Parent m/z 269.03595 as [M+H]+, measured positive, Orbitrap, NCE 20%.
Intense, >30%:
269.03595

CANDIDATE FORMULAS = C11H10Cl2N4 (+1.6 ppm), C7H5FN8OS (-1.6 ppm), C12H7F3N2S (+1.8 ppm), C10H9F4O2P (+3.9 ppm); 21 CHNOPSFCl formulas within 5 ppm
FORMULA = C11H10Cl2N4
